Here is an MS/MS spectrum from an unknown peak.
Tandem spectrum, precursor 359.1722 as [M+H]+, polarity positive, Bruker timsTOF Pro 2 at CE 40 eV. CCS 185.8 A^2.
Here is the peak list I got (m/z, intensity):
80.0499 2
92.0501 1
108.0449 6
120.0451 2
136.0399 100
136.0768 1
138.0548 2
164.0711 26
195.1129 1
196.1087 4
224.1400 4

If [M+H]+ is correct, the neutral compound is 359.1722 - 1.0073 = 358.1649 Da.
A 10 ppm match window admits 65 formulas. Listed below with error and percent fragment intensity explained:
C11H22N10O2S +0.4 ppm, 100%
C15H23FN4O5 -0.9 ppm, 100%
C18H22N4O4 +2.3 ppm, 100%
Candidate C18H22N4O4 preferred (+2.3 ppm, RDBE 10); candidates such as C11H22N10O2S achieve the same coverage only with more heteroatom kinds.
Identify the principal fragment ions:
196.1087 C9H14N3O2+, loss of C9H9NO2
164.0711 C9H10NO2+, loss of C9H13N3O2
136.0399 C7H6NO2+, loss of C11H17N3O2
108.0449 C6H6NO+, loss of C12H17N3O3
Substructure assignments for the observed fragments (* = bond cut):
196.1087 *N1CC2COCC2(c2nnc(C)o2)C1
164.0711 *C(=O)c1ccc(C)nc1OCC
136.0399 *Oc1nc(C)ccc1C(*)=O
108.0449 *Oc1nc(C)ccc1*
Conclusion: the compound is CCOc1nc(C)ccc1C(=O)N1CC2COCC2(c2nnc(C)o2)C1, formula C18H22N4O4.
